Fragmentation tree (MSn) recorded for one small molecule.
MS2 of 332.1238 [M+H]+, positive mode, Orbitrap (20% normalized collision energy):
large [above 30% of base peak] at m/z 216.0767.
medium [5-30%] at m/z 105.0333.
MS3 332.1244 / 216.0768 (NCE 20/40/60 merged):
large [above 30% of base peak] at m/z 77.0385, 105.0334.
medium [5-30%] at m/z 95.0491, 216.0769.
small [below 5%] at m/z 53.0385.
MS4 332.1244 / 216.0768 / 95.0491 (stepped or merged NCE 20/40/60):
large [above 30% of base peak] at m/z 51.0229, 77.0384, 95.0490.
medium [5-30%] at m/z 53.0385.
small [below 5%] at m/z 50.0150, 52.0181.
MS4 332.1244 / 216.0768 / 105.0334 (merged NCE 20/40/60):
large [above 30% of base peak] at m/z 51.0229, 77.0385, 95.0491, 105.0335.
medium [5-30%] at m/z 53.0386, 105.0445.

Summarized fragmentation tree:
C16H18N3O5+, minus C5H8O3 gives C11H10N3O2+, minus C4H5N3O gives C7H5O+
1. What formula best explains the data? C16H17N3O5
2. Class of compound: Nucleosides, nucleotides, and analogues > Pyrimidine nucleosides > Pyrimidine 2-deoxyribonucleosides
3. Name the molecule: N4-Benzoyl-2'-deoxycytidine
4. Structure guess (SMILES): O=C(Nc1ccn(C2CC(O)C(CO)O2)c(=O)n1)c1ccccc1
